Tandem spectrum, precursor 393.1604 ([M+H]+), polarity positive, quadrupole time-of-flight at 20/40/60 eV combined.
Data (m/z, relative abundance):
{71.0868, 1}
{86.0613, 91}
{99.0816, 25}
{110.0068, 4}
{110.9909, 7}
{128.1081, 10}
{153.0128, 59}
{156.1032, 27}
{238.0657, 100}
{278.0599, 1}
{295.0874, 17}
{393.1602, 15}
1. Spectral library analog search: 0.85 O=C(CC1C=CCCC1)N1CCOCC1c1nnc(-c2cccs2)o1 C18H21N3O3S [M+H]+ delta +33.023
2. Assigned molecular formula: C18H24N4O4S
3. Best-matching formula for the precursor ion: C18H25N4O4S+
4. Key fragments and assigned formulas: 156.1032 C8H14NO2+; 153.0128 C6H5N2OS+; 86.0613 C4H8NO+
5. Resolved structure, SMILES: CC(C)(C)CC(=O)NCC(=O)N1CCOCC1c1nnc(-c2cccs2)o1
6. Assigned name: 3,3-dimethyl-N-(2-oxo-2-{3-[5-(thiophen-2-yl)-1,3,4-oxadiazol-2-yl]morpholin-4-yl}ethyl)butanamide
